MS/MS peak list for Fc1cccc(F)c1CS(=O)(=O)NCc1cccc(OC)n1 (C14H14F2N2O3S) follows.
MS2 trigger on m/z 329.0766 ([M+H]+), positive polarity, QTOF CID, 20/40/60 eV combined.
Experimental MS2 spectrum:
| M/Z | Rel. Int. | annotation |
| :-: | :-: | :-: |
| 101.0199 | 4 |  |
| 107.0303 | 4 |  |
| 122.0604 | 6 | C7H8NO+ |
| 127.0359 | 100 | C7H5F2+ |
| 137.0715 | 2 | C7H9N2O+ |
| 248.0885 | 3 |  |
| 265.1153 | 11 |  |
| 329.0769 | 18 | C14H15F2N2O3S+ |
CCS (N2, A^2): 166.0
